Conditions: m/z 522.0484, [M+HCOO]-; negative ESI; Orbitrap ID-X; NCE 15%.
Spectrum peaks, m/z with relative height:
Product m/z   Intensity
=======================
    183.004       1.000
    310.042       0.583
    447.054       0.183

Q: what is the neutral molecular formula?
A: C19H16ClN5O6S
Q: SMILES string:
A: O=[N+]([O-])c1ccc(S(=O)(=O)N2CCN(c3ccnc4cc(Cl)ccc34)CC2)c([N+](=O)[O-])c1
Q: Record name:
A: VR23
